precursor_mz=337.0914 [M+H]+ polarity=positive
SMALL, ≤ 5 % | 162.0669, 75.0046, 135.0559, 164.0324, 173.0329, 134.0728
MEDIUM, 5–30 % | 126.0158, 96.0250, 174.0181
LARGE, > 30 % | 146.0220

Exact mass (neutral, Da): 336.0834. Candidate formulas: C8H18ClFN4O7 (-2.0 ppm), C15H11F3N4O2 (+2.1 ppm), C13H22ClN2O2PS (+3.9 ppm), C10H18F2O10 (-8.0 ppm); 99 CHNOPSFCl formulas within 10 ppm. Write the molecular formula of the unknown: C15H11F3N4O2. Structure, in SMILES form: Cn1nc(-c2ccco2)cc1NC(=O)c1ccc(C(F)(F)F)nc1. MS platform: Bruker timsTOF Pro 2. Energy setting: 60 eV. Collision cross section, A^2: 178.2.
